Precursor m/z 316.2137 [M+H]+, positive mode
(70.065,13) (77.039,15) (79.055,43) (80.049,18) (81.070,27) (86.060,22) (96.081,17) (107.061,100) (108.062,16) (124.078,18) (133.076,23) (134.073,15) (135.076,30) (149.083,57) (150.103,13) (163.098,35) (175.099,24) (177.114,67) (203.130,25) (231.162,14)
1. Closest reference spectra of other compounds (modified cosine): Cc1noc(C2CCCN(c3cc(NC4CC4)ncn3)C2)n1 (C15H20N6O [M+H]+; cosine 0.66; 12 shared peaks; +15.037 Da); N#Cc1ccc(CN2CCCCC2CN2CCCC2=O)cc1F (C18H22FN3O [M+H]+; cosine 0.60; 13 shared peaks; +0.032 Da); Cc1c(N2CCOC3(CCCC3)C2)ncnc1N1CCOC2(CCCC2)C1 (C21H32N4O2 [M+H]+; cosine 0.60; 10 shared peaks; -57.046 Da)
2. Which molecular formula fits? C17H25N5O
3. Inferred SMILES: O=C1CCCN1C1CCCN(c2cc(NC3CC3)ncn2)CC1
4. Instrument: Bruker timsTOF Pro 2
5. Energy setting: 60 eV
6. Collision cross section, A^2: 175.7
